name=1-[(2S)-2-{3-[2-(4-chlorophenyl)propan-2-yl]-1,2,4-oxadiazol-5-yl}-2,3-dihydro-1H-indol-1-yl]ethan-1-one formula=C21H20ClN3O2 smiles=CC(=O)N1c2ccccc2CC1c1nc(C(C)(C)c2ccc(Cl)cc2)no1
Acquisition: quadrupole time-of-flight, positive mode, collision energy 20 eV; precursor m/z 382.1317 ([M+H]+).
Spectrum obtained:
| m/z | rel. int. |
|---|---|
| 153.047 | 100 |
| 118.066 | 33 |
| 160.077 | 25 |
| 382.132 | 11 |
| 195.070 | 10 |
| 178.043 | 9 |
| 188.074 | 8 |
| 125.016 | 6 |
Collision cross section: 187.3
